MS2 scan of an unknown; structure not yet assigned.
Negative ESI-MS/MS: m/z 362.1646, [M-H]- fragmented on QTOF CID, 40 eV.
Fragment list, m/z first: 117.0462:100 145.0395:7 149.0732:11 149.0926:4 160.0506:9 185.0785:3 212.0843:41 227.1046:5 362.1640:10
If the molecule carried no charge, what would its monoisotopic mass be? 363.1695. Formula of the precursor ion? C20H20N5O2-. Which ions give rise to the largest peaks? 212.0843 C12H10N3O-; 149.0732 C8H9N2O-; 117.0462 C7H5N2-. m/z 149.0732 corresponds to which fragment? C8H9N2O-. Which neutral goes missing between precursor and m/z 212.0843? C8H10N2O. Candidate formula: C20H21N5O2. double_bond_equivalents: 13. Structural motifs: amide; benzene ring; pyridine; pyrrolidine; pyrazole. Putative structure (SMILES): C1CN(C(=O)c2cccc3[nH]ncc23)CC1NC(=O)CCc1cccnc1. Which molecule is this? N-[(3R)-1-(1H-indazole-4-carbonyl)pyrrolidin-3-yl]-3-(pyridin-3-yl)propanamide.
